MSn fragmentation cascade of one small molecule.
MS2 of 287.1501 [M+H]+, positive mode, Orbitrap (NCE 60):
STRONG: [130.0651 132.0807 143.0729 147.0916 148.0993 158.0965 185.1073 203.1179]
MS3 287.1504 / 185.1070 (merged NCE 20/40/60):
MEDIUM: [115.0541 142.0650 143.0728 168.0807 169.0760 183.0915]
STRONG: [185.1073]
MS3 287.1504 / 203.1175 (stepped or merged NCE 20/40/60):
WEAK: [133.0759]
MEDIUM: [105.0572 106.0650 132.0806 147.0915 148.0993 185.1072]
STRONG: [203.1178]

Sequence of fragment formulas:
C15H19N4O2+, minus C3H6N2O2 gives C12H13N2+
C15H19N4O2+, minus C3H4N2O gives C12H15N2O+
- What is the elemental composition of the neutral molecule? C15H18N4O2
- Resolved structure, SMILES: Cc1noc(C(C)Nc2ccc3c(c2)CCCC(=O)N3)n1
